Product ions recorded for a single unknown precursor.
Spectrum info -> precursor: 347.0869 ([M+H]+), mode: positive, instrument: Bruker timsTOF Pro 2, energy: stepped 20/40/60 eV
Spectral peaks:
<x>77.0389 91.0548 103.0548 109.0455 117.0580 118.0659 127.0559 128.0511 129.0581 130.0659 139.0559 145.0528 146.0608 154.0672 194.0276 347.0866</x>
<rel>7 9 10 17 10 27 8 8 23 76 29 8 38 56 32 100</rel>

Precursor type [M+H]+; M(neutral) = 347.0869 - 1.0073 = 346.0796 Da.
How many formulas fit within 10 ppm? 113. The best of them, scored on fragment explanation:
C17H13ClF2N4 -0.2 ppm, 100%
C12H10F4N6O2 -1.5 ppm, 100%
C15H9F3N6O +1.8 ppm, 100%
C11H14F4N2O6 +2.4 ppm, 100%
C17H15FN2O3S +2.5 ppm, 100%
Fragments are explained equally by C17H15FN2O3S and C17H13ClF2N4; identified formula C17H15FN2O3S (+2.5 ppm, RDBE 11).
Candidate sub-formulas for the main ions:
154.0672 C8H9FNO+, loss of C9H7NO2S
139.0559 C8H8FO+, loss of C9H8N2O2S
127.0559 C7H8FO+, loss of C10H8N2O2S
109.0455 C7H6F+, loss of C10H10N2O3S; fluorobenzyl
77.0389 C6H5+, loss of C11H11FN2O3S; phenyl
Substructure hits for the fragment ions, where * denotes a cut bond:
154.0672 *NCc1cc(F)cc(OC)c1
139.0559 *Cc1cc(F)cc(OC)c1
127.0559 *c1cc(F)cc(OC)c1
109.0455 *Cc1cc(*)cc(F)c1
Answer: C17H15FN2O3S, COc1cc(F)cc(CNS(=O)(=O)c2cnc3ccccc3c2)c1
